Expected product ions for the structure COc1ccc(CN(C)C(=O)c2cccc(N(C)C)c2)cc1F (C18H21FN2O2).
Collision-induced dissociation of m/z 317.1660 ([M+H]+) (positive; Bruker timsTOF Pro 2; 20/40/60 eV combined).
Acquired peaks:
- > 30 %: 139.056 [C8H8FO+]
- 5–30 %: 77.039 [C6H5+]	317.166 [C18H22FN2O2+]	105.034	148.076
- ≤ 5 %: 96.038 [C6H5F+]	191.118 [C11H15N2O+]	109.046 [C7H6F+]
Collision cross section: 178.6
